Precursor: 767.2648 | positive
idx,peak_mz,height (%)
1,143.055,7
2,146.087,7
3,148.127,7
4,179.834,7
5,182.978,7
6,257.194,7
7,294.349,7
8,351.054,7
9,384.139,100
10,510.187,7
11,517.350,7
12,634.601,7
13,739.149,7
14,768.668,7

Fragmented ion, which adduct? [2M+H]+
neutral_monoisotopic_mass: 383.1304
Elemental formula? C20H21N3O3S
Top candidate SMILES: Cc1cc(C)n(-c2cccc(NC(=O)c3cc(S(C)(=O)=O)ccc3C)c2)n1
MS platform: Bruker timsTOF Pro 2
Energy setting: 40 eV
Collision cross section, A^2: 252.3
